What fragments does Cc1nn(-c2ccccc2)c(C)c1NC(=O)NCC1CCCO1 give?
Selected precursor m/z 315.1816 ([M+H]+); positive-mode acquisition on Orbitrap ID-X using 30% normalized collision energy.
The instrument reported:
Intense	202.123, 214.098
Moderate	85.065, 102.091, 182.093, 315.182
Faint	84.081, 91.054, 135.044, 184.112, 188.118
